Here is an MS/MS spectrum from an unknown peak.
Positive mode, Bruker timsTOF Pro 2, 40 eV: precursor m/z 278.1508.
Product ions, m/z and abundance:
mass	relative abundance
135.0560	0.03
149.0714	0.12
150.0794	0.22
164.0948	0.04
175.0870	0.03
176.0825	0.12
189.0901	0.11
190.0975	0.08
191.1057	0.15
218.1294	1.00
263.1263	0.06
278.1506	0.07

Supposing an [M+H]+ ion, M works out to 278.1508 - 1.0073 = 277.1435 Da.
At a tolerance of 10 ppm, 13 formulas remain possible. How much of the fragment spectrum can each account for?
C14H19N3O3 +3.2 ppm, 93%
C9H20ClN7O +6.3 ppm, 66%
C8H20N7O2P +6.9 ppm, 90%
C9H17F2N7O -9.9 ppm, 83%
Formula C14H19N3O3 matches the most product ion signal (+3.2 ppm, 7 rings plus double bonds).
Can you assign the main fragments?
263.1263 C13H17N3O3+, loss of a methyl radical (CH3)
218.1294 C12H16N3O+, loss of C2H4O2
190.0975 C10H12N3O+, loss of C4H8O2
176.0825 C9H10N3O+, loss of C5H10O2
164.0948 C9H12N2O+, loss of C5H8NO2
150.0794 C8H10N2O+, loss of C6H10NO2
149.0714 C8H9N2O+, loss of C6H11NO2
Proposed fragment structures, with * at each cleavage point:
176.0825 *N(*)c1nc(C2CC2)nc(C)c1OC
164.0948 *c1nc(C2CC2)nc(C)c1OC
Correct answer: O=C(O)C1CCN(c2nc(C3CC3)nc(C)c2OC)C1 with formula C14H19N3O3
Any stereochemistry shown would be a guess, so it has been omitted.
